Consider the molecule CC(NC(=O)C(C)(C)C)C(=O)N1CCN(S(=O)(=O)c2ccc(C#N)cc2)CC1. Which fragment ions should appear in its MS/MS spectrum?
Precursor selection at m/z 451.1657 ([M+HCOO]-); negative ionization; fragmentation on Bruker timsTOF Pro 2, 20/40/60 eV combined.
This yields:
**Tall [over 30%]** 250.0664	405.1603
**Medium [5 to 30%]** 117.0460	154.0870	181.0077	186.1037	197.1293
**Short [up to 5%]** 165.9973
CCS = 197.8
